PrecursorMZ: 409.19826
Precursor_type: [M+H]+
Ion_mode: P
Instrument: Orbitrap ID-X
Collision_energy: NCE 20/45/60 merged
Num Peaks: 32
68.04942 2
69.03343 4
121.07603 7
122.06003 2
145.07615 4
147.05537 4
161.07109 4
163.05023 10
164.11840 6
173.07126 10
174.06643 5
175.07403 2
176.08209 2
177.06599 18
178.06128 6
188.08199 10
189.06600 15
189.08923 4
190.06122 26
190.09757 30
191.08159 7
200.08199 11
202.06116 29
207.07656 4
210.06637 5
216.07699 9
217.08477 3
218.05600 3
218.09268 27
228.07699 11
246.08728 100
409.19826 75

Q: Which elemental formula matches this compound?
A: C21H24N6O3
Q: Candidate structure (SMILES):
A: Cc1oc2ncnc(N3CCOCC3)c2c1C(=O)N1CCN(c2ccccn2)CC1
Q: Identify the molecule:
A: 4-{6-METHYL-5-[4-(PYRIDIN-2-YL)PIPERAZINE-1-CARBONYL]FURO[2,3-D]PYRIMIDIN-4-YL}MORPHOLINE
